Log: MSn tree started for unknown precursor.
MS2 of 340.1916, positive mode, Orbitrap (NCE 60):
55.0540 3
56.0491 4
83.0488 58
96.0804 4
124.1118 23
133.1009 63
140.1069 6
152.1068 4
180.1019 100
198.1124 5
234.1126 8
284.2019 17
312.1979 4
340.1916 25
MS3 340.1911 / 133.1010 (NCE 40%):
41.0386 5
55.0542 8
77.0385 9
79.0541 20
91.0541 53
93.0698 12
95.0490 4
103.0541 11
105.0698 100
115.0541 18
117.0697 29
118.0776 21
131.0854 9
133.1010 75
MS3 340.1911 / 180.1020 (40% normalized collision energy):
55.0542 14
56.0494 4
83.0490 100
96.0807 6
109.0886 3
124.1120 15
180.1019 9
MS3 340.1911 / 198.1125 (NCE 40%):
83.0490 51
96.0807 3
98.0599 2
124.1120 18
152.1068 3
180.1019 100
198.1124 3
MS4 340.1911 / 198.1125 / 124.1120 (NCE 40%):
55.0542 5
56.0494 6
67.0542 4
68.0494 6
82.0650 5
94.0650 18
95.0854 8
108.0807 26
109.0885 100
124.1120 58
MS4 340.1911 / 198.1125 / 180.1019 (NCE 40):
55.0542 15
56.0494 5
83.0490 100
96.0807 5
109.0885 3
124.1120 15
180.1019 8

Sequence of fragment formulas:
C21H26NO3+, minus C11H12O gives C10H14NO2+
1. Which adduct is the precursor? [M+H]+
2. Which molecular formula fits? C21H25NO3
3. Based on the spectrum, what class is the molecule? Phenylquinolines
4. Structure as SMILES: Cc1cc(C)c(-c2c(O)c3c(n(C)c2=O)CC(C)(C)CC3=O)c(C)c1
5. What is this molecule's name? 4-hydroxy-1,7,7-trimethyl-3-(2,4,6-trimethylphenyl)-6,8-dihydroquinoline-2,5-dione
